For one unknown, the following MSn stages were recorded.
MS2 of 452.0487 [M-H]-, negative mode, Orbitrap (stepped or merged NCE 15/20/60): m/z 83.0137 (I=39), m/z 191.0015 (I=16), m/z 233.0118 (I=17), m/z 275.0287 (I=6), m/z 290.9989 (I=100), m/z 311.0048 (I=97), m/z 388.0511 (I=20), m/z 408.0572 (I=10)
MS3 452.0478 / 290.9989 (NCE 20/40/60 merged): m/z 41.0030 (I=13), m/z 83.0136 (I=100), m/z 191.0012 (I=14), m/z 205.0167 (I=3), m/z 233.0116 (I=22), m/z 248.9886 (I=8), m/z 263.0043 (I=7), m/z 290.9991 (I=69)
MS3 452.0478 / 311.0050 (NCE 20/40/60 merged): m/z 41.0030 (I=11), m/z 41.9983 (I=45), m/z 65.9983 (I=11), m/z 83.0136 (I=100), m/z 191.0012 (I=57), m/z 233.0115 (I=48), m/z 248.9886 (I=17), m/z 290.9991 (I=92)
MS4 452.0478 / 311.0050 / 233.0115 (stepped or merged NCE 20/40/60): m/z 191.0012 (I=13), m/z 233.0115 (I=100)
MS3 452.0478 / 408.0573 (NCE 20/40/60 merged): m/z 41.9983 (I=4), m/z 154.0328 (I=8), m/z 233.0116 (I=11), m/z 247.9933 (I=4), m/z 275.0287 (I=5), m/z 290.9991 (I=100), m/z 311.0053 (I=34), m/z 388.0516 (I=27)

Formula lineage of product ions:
C19H16ClFN3O5S-, minus C6H11NO2S gives C13H5ClFN2O3-
C19H16ClFN3O5S-, minus CO2 gives C18H16ClFN3O3S-
formula: C19H17ClFN3O5S
smiles: Cc1onc(-c2c(F)cccc2Cl)c1C(=O)NC1C(=O)N2C1SC(C)(C)C2C(=O)O
name: Flucloxacillin
